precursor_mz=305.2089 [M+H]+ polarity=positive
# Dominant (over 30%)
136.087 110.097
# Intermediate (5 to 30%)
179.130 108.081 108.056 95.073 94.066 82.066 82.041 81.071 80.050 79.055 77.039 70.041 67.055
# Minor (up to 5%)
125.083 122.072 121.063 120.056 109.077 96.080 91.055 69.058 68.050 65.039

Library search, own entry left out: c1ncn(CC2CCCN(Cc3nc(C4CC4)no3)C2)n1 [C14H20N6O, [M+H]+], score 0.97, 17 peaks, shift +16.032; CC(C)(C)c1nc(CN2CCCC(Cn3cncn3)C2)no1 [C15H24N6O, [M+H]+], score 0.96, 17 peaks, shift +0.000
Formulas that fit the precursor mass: C15H24N6O (+1.5 ppm), C13H29N4O2P (-3.9 ppm), C19H28O3 (-7.3 ppm), C17H33ClS (+8.1 ppm), C12H28N6OS (-9.6 ppm); 13 CHNOPSFCl formulas within 10 ppm
Q: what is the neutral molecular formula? C15H24N6O
Main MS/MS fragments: 179.130 C9H15N4+, 136.087 C7H10N3+, 110.097 C7H12N+, 108.056 C5H6N3+, 79.055 C6H7+
What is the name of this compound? 1-{[3-(2-methylpropyl)-1,2,4-oxadiazol-5-yl]methyl}-3-[(1H-1,2,4-triazol-1-yl)methyl]piperidine
Connectivity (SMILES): N1(Cc2nc(CC(C)C)no2)CCCC(Cn2cncn2)C1
Instrument: Bruker timsTOF Pro 2
Energy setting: 60 eV
Collision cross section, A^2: 175.0
